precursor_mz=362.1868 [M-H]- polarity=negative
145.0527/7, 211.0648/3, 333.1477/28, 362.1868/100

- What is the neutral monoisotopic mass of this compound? 363.1947
- What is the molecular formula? C22H25N3O2
- If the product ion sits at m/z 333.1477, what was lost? C2H5
- Which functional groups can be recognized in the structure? amide; benzene ring; pyridine; indole
- Propose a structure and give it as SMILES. CCOc1cccc2[nH]cc(CC(=O)NCC3(c4ccccn4)CCC3)c12
- Identify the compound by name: 2-(4-ethoxy-1H-indol-3-yl)-N-{[1-(pyridin-2-yl)cyclobutyl]methyl}acetamide
- Instrument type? Orbitrap ID-X
- Which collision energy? NCE 20%
